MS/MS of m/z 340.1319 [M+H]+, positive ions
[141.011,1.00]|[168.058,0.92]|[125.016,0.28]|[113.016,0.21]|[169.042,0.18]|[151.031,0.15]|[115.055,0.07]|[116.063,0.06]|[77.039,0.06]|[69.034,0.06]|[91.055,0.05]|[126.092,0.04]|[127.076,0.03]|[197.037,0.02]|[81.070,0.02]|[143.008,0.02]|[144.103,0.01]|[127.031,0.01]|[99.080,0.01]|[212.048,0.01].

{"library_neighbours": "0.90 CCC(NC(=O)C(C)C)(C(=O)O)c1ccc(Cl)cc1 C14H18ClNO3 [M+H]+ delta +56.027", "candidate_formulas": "C17H22ClNO4 (+2.6 ppm), C17H23Cl2N3 (-6.7 ppm), C11H21N3O9 (-9.3 ppm); 60 CHNOPSFCl formulas within 10 ppm", "formula": "C17H22ClNO4", "fragments": "169.042 C9H10ClO+, 168.058 C9H11ClN+, 151.031 C9H8Cl+, 141.011 C7H6ClO+, 125.016 C7H6Cl+, 116.063 C9H8+, 115.055 C9H7+, 113.016 C6H6Cl+", "rdbe": "7", "smiles": "c1cc(C(CC)(NC(=O)C2CCOC2CC)C(=O)O)ccc1Cl", "instrument": "Bruker timsTOF Pro 2", "collision_energy": "40 eV", "ccs": "178.9"}
